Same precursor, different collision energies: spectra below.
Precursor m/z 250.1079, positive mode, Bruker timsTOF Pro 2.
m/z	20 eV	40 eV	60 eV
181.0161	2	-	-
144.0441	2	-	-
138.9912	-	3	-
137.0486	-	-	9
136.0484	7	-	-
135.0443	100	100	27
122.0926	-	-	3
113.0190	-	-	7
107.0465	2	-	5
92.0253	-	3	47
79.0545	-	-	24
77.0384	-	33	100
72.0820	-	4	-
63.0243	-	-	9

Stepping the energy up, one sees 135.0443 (C8H7O2+) lose its lead to 77.0384 (C6H5+).
adduct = [M+H]+
fragments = 135.0443 C8H7O2+, 92.0253 C6H4O+, 79.0545 C6H7+, 77.0384 C6H5+
formula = C13H15NO4
smiles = COc1ccc(C(=O)N(CC(=O)O)C2CC2)cc1
